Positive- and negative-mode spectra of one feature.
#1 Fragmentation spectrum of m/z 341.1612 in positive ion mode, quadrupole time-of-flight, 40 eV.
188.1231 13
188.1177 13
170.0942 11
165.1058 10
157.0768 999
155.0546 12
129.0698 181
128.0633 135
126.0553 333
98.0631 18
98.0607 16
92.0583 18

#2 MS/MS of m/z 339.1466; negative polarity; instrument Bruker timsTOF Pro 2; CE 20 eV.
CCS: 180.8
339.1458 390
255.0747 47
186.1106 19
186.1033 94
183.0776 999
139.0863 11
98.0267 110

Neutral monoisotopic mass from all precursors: 340.1539 from 341.1612 as [M+H]+; 340.1539 from 339.1466 as [M-H]-.
formula	C18H20N4O3
fragments	from the [M+H]+ precursor, 157.0768 C10H9N2+, 126.0553 C6H8NO2+
smiles	CC(C(=O)N(C)Cc1cc(-c2ccccc2)[nH]n1)N1C(=O)CCC1=O
